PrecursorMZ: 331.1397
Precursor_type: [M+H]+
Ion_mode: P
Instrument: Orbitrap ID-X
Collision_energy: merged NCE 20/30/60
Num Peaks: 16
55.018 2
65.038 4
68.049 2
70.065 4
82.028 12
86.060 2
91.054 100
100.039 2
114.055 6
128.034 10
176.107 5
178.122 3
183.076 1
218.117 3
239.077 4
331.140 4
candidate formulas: C16H18N4O4 (-1.2 ppm), C15H26Cl2F2O (-1.4 ppm), C8H20ClFN8O3 (-2.0 ppm), C9H15F5N8 (-4.7 ppm); 28 CHNOPSFCl formulas within 5 ppm
formula: C16H18N4O4
precursor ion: C16H19N4O4+
diagnostic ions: 91.054 = benzyl/tropylium, 70.065 = pyrrolinium (proline/pyrrolidine immonium)
smiles: O=C(O)Cn1cc(C(=O)N2CCC(OCc3ccccc3)C2)nn1
